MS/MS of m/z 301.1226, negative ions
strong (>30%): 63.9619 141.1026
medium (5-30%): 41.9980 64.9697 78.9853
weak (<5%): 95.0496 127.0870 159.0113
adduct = [M-H]-
neutral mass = 302.1300
formula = C13H22N2O4S
fragments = 78.9853 CH3O2S-; 64.9697 HO2S-; 63.9619 O2S-; 41.9980 CNO-
diagnostic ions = 41.9980 = cyanate
name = N'-[2-(1,1-dioxidotetrahydro-3-thienyl)acetyl]cyclohexanecarbohydrazide
smiles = C1C(CC(=O)NNC(=O)C2CCCCC2)CCS1(=O)=O
instrument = Orbitrap ID-X
collision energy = NCE 60
